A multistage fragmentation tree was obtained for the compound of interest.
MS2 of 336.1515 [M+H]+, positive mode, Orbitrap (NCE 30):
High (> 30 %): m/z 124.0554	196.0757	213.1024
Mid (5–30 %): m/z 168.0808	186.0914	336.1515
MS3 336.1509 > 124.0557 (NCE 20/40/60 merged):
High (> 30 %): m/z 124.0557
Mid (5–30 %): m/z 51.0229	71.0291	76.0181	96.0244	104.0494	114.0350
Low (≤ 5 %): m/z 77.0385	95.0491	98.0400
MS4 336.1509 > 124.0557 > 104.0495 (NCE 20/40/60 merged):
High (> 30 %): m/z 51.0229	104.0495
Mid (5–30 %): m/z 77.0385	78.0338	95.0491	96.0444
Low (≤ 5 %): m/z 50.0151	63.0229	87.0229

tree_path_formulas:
C20H19FN3O+ -(C13H12N2O)-> C7H7FN+ -(FH)-> C7H6N+
Q: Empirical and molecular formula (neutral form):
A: C20H18FN3O
Q: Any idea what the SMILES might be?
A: Cc1cccc(-c2cncc(C(=O)NC(C)c3ncccc3F)c2)c1
